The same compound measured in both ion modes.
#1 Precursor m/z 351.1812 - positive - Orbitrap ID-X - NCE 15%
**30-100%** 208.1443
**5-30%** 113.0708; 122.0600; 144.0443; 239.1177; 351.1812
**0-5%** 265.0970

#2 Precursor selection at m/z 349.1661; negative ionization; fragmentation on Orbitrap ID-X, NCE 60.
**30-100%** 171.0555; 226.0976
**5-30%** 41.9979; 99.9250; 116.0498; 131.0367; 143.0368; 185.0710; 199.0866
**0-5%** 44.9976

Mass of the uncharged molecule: 350.1739 from 351.1812 as [M+H]+; 350.1734 from 349.1661 as [M-H]-.
FORMULA: C20H22N4O2
FRAGMENTS: from the [M-H]- precursor, 226.0976 C13H12N3O-; 199.0866 C12H11N2O-; 185.0710 C11H9N2O-; 171.0555 C10H7N2O-; 116.0498 C8H6N-
SMILES: COc1ccc(CN2CCN(C(=O)c3c[nH]c4ccccc34)CC2)cn1
NAME: 3-{4-[(6-METHOXYPYRIDIN-3-YL)METHYL]PIPERAZINE-1-CARBONYL}-1H-INDOLE
